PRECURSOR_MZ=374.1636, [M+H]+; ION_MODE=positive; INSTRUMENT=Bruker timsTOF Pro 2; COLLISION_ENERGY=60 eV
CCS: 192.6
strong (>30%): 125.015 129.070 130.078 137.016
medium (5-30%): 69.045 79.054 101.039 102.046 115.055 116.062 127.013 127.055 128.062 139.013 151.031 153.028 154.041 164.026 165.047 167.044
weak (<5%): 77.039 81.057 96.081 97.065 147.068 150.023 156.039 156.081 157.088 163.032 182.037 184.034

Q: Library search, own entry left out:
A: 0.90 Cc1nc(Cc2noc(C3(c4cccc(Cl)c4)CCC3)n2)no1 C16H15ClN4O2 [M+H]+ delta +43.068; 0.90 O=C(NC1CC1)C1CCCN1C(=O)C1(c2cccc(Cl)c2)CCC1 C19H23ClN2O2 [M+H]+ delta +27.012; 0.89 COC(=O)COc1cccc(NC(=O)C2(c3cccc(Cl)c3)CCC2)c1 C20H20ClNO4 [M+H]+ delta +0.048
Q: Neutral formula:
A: C20H24ClN3O2
Q: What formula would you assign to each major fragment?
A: 165.047 C10H10Cl+; 137.016 C8H6Cl+; 130.078 C10H10+; 129.070 C10H9+; 125.015 C7H6Cl+
Q: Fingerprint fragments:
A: 125.015 = chlorobenzyl
Q: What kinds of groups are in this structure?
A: amide, alcohol, benzene ring, imidazole, aryl chloride
Q: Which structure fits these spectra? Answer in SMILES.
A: c1ccc(Cl)c(C2(C(=O)NC3CC(Cn4ccnc4)CC3O)CCC2)c1
